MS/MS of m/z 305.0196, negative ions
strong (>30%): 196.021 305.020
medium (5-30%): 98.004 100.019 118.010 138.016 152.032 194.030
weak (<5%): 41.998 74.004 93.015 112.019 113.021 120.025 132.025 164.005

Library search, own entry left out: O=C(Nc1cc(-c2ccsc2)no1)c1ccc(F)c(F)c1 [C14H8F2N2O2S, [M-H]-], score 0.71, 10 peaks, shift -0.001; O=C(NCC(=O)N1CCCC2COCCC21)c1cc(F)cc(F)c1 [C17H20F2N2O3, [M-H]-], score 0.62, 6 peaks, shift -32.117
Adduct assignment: [M-H]-
Q: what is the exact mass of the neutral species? 306.0275
Write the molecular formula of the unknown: C14H8F2N2O2S
Label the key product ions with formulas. 194.030 C9H4F2N2O-, 138.016 C7H2F2N-, 118.010 C7HFN-, 93.015 C6H2F-, 41.998 CNO-
Diagnostic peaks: 41.998 = cyanate
Give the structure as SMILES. O=C(Nc1cc(-c2cccs2)no1)c1cc(F)cc(F)c1
Identity: 3,5-DIFLUORO-N-[3-(THIOPHEN-2-YL)-1,2-OXAZOL-5-YL]BENZAMIDE
Instrument: Orbitrap ID-X, MSn scans merged into one pseudo-MS2
Which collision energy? stepped or merged NCE 20/40/45/60
